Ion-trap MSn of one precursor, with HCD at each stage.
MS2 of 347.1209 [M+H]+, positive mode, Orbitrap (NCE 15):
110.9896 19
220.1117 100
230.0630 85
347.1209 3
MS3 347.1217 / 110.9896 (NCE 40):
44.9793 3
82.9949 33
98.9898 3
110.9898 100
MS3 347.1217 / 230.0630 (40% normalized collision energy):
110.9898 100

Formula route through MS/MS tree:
C21H19N2OS+, minus C16H16N2 gives C5H3OS+
C21H19N2OS+, minus C8H7N gives C13H12NOS+
{"formula": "C21H18N2OS", "smiles": "c1ccc(C(=O)NCC(c2ccccc2)c2c[nH]c3ccccc23)s1"}
